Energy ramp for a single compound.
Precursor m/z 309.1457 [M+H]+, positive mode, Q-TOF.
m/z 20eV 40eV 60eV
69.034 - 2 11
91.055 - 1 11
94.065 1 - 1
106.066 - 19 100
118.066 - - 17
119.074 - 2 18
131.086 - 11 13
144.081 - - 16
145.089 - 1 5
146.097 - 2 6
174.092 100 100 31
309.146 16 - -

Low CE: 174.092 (C11H12NO+) most intense. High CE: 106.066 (C7H8N+) most intense.
- Molecular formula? C16H16N6O
- Annotation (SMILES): O=C1CCCN1c1ccc(CNc2ncnc3[nH]ncc23)cc1
